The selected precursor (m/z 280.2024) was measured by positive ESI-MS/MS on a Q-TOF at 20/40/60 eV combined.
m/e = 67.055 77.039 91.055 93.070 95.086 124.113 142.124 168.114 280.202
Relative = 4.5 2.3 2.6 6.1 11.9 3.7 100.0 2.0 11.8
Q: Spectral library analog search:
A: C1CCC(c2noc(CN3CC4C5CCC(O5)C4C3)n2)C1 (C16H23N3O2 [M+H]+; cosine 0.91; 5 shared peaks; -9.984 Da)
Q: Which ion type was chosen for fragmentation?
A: [M+H]+
Q: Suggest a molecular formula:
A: C15H25N3O2
Q: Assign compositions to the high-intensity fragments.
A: 142.124 C8H16NO+; 95.086 C7H11+; 93.070 C7H9+
Q: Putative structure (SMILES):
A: OCC1CCCCC1NCc1nc(C2CCCC2)no1
